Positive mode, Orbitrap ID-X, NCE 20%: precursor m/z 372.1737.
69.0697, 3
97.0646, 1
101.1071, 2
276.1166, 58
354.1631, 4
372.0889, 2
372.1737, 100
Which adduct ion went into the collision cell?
[M+H]+
State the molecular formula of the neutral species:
C20H25N3O2S
Give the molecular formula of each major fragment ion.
354.1631 C20H24N3OS+; 276.1166 C14H18N3OS+
Q: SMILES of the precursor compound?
COc1ccccc1-c1nnc(C2CCN(C(=O)C3CCCC3)CC2)s1
